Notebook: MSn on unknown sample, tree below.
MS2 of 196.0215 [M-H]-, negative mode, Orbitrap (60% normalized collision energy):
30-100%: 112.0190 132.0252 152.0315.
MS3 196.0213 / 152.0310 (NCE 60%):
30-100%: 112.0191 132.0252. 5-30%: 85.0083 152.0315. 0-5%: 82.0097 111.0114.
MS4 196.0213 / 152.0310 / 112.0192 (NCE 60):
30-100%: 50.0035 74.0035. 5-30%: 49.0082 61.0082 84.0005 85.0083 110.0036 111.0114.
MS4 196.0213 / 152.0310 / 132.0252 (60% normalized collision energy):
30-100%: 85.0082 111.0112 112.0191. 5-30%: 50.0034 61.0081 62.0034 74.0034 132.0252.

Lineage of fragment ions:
C9H4F2NO2-, minus CO2 gives C8H4F2N-, minus F2H2 gives C8H2N-
C9H4F2NO2-, minus CO2 gives C8H4F2N-, minus FH gives C8H3FN-
1. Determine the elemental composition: C9H5F2NO2
2. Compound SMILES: O=C(O)c1cc2c(F)ccc(F)c2[nH]1
